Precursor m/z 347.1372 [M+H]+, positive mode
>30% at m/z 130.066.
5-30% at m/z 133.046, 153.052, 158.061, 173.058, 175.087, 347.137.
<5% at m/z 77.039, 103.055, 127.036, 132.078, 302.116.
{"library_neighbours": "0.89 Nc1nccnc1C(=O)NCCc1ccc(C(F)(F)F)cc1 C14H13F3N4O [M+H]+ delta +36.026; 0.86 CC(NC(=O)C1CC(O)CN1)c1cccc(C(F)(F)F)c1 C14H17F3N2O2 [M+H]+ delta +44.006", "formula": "C19H17F3N2O", "smiles": "CC(NC(=O)Cc1c[nH]c2ccccc12)c1ccc(C(F)(F)F)cc1", "instrument": "Bruker timsTOF Pro 2", "collision_energy": "stepped 20/40/60 eV", "ccs": "181.8"}
